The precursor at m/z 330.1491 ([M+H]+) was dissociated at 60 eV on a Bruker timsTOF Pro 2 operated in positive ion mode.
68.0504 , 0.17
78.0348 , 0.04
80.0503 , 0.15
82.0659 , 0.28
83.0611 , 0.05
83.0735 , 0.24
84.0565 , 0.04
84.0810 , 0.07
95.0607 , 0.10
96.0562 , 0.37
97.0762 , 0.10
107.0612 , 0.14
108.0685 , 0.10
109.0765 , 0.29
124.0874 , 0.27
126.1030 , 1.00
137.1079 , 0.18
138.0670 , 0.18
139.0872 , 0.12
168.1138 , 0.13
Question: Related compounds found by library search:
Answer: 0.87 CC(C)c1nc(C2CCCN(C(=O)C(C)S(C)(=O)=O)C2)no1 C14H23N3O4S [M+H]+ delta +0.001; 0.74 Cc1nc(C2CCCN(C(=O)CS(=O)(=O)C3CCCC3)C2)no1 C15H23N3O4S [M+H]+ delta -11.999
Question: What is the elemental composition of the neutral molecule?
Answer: C14H23N3O4S
Question: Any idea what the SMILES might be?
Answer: Cc1nc(C2CCCN(C(=O)C(C)S(=O)(=O)C(C)C)C2)no1
